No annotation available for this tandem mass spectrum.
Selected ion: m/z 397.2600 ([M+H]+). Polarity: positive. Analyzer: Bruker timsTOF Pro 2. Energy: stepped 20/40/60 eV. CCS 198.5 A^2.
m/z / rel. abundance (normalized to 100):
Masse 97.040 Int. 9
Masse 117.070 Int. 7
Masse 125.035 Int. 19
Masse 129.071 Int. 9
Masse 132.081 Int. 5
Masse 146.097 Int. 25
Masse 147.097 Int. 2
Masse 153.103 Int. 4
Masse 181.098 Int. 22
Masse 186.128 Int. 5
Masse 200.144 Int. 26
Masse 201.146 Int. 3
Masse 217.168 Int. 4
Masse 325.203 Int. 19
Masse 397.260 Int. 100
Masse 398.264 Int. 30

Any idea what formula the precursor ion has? C23H33N4O2+
Fragment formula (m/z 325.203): C19H25N4O+
Which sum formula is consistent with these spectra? C23H32N4O2
Groups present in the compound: amide, tertiary amine, benzene ring, pyrazole
Suggested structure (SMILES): CC(C)Cn1[nH]c(CC(=O)NCC2c3ccccc3CCN2CC2CC2)cc1=O
